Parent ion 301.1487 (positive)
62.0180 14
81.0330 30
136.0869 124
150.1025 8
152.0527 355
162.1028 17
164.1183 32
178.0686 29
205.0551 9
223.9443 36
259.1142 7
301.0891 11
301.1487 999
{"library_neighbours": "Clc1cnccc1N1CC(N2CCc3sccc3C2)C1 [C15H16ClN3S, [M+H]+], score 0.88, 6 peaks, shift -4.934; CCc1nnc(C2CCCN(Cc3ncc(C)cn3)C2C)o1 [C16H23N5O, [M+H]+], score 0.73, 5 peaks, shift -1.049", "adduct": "[M+H]+", "formula": "C16H20N4S", "fragments": "164.1183 C9H14N3+, 152.0527 C8H10NS+, 136.0869 C7H10N3+", "rdbe": "9", "smiles": "Cc1ncnc(N2CC(N3CCc4sccc4C3)C2)c1C", "instrument": "Orbitrap ID-X", "collision_energy": "NCE 20%"}
